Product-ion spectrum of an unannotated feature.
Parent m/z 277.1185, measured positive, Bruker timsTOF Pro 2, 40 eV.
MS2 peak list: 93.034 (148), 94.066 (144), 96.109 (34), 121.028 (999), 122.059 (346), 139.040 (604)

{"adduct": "[M+H]+", "formula": "C14H16N2O4", "smiles": "Cc1oc(CNC(=O)c2ccc(C)n2C)cc1C(=O)O"}
